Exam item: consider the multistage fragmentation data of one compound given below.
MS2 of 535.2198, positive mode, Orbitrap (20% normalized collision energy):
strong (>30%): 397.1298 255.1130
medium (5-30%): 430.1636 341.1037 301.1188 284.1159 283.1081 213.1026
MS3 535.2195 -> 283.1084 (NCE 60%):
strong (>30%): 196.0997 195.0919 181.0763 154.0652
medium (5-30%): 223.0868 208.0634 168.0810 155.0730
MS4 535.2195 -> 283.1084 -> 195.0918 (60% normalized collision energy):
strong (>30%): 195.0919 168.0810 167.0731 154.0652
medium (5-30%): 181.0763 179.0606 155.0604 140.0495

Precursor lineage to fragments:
C28H31N4O7+ -(C12H16N2O4)-> C16H15N2O3+ -(C3H4O3)-> C13H11N2+
PRECURSOR_TYPE: [M+H]+
Top-ranked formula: C28H30N4O7
Is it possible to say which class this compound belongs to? Amino acids, peptides, and analogues
Structure, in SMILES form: COC(=O)C(CC1(OC(=O)C(C)C)c2ccccc2N2C(=O)C(C)(C)N(O)C21)n1cnc2ccccc2c1=O
